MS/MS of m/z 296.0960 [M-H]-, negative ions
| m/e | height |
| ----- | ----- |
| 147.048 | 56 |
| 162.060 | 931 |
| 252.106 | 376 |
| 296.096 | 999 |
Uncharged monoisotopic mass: 297.1035. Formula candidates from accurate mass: C9H17ClF5N3 (+0.5 ppm), C14H19NO4S (-0.7 ppm), C10H18F2N3O3P (-7.1 ppm), C9H17ClFN5O3 (+9.7 ppm); 32 CHNOPSFCl formulas within 10 ppm. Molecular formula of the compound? C14H19NO4S. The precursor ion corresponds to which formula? C14H18NO4S-. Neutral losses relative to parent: CO2 (carbon dioxide) to 252.106. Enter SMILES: CC(C)C1(S(=O)(=O)NCc2ccc(C(=O)O)cc2)CC1. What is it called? 4-{[1-(propan-2-yl)cyclopropanesulfonamido]methyl}benzoic acid. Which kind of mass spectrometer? Bruker timsTOF Pro 2. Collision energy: 20 eV. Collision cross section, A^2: 197.4.
